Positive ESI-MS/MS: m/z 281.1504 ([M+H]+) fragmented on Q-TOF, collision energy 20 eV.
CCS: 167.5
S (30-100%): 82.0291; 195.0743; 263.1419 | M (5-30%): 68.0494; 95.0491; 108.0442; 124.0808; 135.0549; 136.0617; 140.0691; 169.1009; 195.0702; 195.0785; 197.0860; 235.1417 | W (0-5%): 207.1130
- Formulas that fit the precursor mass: C7H17F5N6 (-1.3 ppm), C17H19F3 (-2.7 ppm), C14H20N2O4 (+2.9 ppm), C8H21N6O3P (+6.6 ppm), C11H24N2O4S (-9.1 ppm); 19 CHNOPSFCl formulas within 10 ppm
- What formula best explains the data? C14H20N2O4
- PRECURSOR_FORMULA: C14H21N2O4+
- Connectivity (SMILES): COCc1cc(C2CN(C(=O)C(C)(O)C3CC3)C2)no1
